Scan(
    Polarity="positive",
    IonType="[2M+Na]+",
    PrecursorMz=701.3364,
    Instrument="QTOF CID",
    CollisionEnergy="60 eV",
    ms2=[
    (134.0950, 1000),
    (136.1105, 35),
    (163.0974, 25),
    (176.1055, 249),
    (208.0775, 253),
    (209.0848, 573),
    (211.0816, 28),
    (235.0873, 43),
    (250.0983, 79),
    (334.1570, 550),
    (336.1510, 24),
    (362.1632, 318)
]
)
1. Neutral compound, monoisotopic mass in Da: 339.1729
2. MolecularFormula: C15H25N5O2S
3. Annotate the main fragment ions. 208.0775 C9H15NNaOS+, 176.1055 C9H15NNaO+, 136.1105 C7H15NNa+, 134.0950 C7H13NNa+
4. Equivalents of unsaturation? 6
5. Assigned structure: CC1CC(C)CN(C(=O)CSc2nnnn2C2CCOCC2)C1
